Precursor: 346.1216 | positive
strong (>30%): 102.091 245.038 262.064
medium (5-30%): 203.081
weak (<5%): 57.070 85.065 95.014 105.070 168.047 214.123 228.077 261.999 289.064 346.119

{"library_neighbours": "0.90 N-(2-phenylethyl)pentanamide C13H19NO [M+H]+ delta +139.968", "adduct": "[M+H]+", "candidate_formulas": "C17H19N3O3S (-1.1 ppm), C12H22F2NO6P (-2.8 ppm), C17H22ClF2NS (+4.0 ppm); 35 CHNOPSFCl formulas within 5 ppm", "formula": "C17H19N3O3S", "precursor_ion": "C17H20N3O3S+", "fragments": "262.064 C12H12N3O2S+, 245.038 C12H9N2O2S+, 203.081 C11H11N2O2+, 102.091 C5H12NO+", "smiles": "CCCCC(=O)NC(=S)Nc1cccc(NC(=O)c2ccco2)c1", "instrument": "Orbitrap ID-X", "collision_energy": "NCE 20"}
